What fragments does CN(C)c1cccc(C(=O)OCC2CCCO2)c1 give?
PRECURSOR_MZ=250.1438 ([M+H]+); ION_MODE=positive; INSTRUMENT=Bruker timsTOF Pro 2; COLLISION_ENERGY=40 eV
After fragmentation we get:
# Strong (> 30 %)
151.063; 150.056
# Medium (5–30 %)
166.087
# Weak (≤ 5 %)
120.081; 107.074
